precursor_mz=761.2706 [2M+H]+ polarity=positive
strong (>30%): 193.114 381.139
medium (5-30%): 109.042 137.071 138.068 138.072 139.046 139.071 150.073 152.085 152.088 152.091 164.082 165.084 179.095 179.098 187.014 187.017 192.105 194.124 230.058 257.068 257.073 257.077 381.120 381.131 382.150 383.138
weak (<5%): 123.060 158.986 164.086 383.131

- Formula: C17H21FN4O3S
- Note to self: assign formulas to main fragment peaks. 193.114 C11H14FN2+, 187.017 C6H7N2O3S+, 138.072 C8H9FN+
- Structural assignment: CC1CN(S(=O)(=O)c2cnn3c2OCCC3)CCN1c1ccccc1F
- Instrument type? Bruker timsTOF Pro 2
- CE: 60 eV
- CCS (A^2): 267.0
